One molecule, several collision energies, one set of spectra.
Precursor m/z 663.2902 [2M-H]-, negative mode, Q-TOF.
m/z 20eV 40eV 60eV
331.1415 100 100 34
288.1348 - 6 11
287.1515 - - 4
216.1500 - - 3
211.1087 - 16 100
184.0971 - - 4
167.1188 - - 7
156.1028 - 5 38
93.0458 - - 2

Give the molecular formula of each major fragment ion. 331.1415 C16H19N4O4-, 156.1028 C8H14NO2-. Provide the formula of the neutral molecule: C16H20N4O4. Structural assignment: O=C(O)CCC1CCCN(C(=O)Cn2nc3ccccn3c2=O)C1. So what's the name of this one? 3-[1-(2-{3-oxo-2H,3H-[1,2,4]triazolo[4,3-a]pyridin-2-yl}acetyl)piperidin-3-yl]propanoic acid.
